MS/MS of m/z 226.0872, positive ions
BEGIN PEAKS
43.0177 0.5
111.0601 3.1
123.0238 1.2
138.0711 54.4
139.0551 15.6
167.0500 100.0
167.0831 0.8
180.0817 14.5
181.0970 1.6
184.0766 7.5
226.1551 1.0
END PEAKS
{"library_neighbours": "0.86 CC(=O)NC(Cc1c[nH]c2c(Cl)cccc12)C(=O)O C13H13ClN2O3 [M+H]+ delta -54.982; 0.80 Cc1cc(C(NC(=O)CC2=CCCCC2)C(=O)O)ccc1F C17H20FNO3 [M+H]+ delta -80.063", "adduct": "[M+H]+", "candidate_formulas": "C9H14F3NS (+0.1 ppm), C11H12FNO3 (-0.9 ppm), C5H13FN5O2P (+3.7 ppm), C14H11NO2 (+4.2 ppm); 7 CHNOPSFCl formulas within 5 ppm", "formula": "C11H12FNO3", "fragments": "184.0766 C9H11FNO2+; 180.0817 C10H11FNO+; 167.0500 C9H8FO2+; 139.0551 C8H8FO+; 138.0711 C8H9FN+; 111.0601 C7H8F+", "smiles": "CC(=O)NC(C(=O)O)c1ccc(F)c(C)c1", "instrument": "Orbitrap ID-X", "collision_energy": "NCE 20"}
